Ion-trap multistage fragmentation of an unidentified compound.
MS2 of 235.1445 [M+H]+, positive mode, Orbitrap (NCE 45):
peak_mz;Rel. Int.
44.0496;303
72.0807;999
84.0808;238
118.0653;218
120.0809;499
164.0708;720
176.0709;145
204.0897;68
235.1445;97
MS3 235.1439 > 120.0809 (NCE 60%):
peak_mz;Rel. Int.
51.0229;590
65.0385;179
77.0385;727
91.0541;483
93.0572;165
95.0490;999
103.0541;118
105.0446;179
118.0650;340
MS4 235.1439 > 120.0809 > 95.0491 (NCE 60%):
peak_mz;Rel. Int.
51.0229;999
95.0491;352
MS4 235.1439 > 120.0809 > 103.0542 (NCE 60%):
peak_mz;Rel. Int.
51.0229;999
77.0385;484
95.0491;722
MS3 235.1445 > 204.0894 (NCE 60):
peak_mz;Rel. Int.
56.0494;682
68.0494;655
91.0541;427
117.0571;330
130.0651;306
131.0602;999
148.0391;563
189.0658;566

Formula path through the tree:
C13H19N2O2+ -(C5H9NO2)-> C8H10N+ -(H3N)-> C8H7+
C13H19N2O2+ -(C2H7)-> C11H12N2O2+
Formula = C13H18N2O2
Smiles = CCN1CCN(c2ccc(C(=O)O)cc2)CC1
Name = 4-(4-ETHYLPIPERAZIN-1-YL)BENZOIC ACID
